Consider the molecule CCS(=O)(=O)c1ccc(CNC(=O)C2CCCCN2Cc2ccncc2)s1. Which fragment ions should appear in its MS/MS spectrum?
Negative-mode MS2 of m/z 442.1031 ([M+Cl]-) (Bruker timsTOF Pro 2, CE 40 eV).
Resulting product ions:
406.123	28	C19H24N3O3S2-
313.072	2
312.118	100	C17H18N3OS-
199.088	3	C12H11N2O-
174.989	46	C6H7O2S2-
151.005	2
139.090	2
93.002	5	C2H5O2S-
Ion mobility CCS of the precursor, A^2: 201.0
